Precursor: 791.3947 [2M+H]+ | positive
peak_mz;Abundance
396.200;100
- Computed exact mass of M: 395.1933
- MolecularFormula: C19H24F3N5O
- Assign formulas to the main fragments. 396.200 C19H25F3N5O+
- MS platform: Bruker timsTOF Pro 2
- Which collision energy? 20 eV
- CCS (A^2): 284.4
